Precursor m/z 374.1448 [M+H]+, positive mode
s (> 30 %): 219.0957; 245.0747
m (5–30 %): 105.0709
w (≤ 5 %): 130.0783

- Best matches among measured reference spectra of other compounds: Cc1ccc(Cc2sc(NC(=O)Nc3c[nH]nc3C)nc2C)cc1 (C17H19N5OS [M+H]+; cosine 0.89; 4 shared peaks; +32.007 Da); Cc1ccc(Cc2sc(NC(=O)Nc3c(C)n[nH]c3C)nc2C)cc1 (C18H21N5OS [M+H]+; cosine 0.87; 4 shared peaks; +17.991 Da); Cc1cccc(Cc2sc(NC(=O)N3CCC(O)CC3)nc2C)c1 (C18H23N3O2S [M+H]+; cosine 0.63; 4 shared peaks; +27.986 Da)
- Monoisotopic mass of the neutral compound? 373.1373
- Formula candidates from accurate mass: C12H19F4N5O4 (+0.6 ppm), C18H20FN5OS (+0.7 ppm), C10H21F6N5OS (+1.1 ppm), C12H22ClF6N3O (+5.3 ppm); 84 CHNOPSFCl formulas within 10 ppm
- Proposed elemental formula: C18H20FN5OS
- Determine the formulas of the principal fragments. 245.0747 C13H13N2OS+; 130.0783 C5H9FN3+
- Resolved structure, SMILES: c1(C)nc(NC(=O)Nc2cnn(CCF)c2)sc1Cc1cccc(C)c1
- Which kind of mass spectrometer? Bruker timsTOF Pro 2
- Energy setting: 40 eV
- CCS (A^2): 193.3
